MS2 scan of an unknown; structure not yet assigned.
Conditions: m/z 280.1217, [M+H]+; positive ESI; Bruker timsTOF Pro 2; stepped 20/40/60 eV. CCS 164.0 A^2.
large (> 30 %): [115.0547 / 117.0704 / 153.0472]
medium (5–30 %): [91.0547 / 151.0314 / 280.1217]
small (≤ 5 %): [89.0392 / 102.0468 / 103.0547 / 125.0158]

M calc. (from [M+H]+): 280.1217 - 1.0073 = 279.1144 Da
formula_candidates=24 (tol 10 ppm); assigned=C14H18ClN3O; error=+2.1 ppm; rdbe=7
Working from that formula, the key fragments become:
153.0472 C9H10Cl+, loss of C5H9N3O
151.0314 C9H8Cl+, loss of C5H11N3O
125.0158 C7H6Cl+, loss of C7H13N3O; chlorobenzyl
117.0704 C9H9+, loss of C5H10ClN3O
115.0547 C9H7+, loss of C5H12ClN3O
91.0547 C7H7+, loss of C7H12ClN3O; benzyl/tropylium
Which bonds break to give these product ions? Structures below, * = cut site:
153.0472 *Cc1c(Cl)cccc1CC
151.0314 *Cc1c(Cl)cccc1CC
117.0704 *Cc1c(*)cccc1CC
115.0547 *Cc1c(*)cccc1CC
Formula C14H18ClN3O - structure CCc1cccc(Cl)c1CNc1nnc(C(C)C)o1.
